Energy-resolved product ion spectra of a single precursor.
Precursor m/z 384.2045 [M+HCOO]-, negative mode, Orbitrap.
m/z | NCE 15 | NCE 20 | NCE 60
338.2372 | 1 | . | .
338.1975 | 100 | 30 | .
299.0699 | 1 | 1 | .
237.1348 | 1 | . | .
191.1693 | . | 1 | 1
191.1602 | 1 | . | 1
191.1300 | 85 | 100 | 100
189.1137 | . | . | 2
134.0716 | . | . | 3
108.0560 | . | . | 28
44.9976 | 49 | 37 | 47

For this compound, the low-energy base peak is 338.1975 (C19H24N5O-) and the high-energy base peak is 191.1300 (C10H15N4-).
Question: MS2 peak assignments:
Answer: 338.1975 C19H24N5O-; 191.1300 C10H15N4-
Question: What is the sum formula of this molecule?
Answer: C19H25N5O
Question: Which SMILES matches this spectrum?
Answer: Cc1cc(NC2CCN(C(=O)Nc3ccc(C)c(C)c3)CC2)ncn1
